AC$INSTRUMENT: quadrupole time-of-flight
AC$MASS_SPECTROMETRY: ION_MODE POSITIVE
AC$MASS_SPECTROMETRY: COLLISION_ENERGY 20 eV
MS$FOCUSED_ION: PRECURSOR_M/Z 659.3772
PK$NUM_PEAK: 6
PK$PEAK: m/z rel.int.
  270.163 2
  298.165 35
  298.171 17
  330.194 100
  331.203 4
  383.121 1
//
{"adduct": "[2M+H]+", "formula": "C17H23N5O2", "rdbe": "9", "groups": "amide; methoxy; benzene ring", "smiles": "COC1CCC(CC(=O)NCc2ccc(-c3nnn[nH]3)cc2)CC1"}
